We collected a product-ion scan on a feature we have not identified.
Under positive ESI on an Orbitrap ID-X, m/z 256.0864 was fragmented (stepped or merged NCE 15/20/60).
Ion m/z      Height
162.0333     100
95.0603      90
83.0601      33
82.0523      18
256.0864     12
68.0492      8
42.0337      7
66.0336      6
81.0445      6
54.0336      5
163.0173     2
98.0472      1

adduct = [M+H]+
fragments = 162.0333 C4H8N3O2S+, 95.0603 C5H7N2+, 83.0601 C4H7N2+, 82.0523 C4H6N2+, 66.0336 C4H4N+
formula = C9H13N5O2S
smiles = Cc1[nH]ncc1CNS(=O)(=O)c1cn(C)cn1
